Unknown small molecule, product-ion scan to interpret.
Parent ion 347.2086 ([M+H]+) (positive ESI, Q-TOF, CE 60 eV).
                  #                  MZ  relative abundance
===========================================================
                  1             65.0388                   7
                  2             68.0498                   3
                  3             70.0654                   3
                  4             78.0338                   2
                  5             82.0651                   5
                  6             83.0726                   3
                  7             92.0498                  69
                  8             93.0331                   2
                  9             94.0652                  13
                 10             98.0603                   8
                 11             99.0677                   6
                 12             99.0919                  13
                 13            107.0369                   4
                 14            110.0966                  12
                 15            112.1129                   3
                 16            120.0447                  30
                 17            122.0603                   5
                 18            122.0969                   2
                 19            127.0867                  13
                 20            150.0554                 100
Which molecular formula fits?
C18H26N4O3
Structure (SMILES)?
COc1nc(C)ccc1C(=O)NC1CCN(C2CCN(C)C2=O)CC1
